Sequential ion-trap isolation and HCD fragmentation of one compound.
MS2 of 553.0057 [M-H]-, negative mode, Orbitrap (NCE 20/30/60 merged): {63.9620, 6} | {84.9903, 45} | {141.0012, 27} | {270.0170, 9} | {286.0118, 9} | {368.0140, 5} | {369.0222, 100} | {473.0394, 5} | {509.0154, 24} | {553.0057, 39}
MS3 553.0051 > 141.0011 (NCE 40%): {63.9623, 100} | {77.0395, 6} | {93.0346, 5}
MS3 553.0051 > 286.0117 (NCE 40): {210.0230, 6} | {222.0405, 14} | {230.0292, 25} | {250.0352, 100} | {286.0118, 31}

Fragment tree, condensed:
C21H12ClF6N2O5S- -(C15H7ClF6N2O3)-> C6H5O2S-
1. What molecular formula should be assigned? C21H13ClF6N2O5S
2. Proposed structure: O=C(O)c1ccc(S(=O)(=O)N(Cc2ccc(OC(F)(F)F)cc2)c2ncc(C(F)(F)F)cc2Cl)cc1
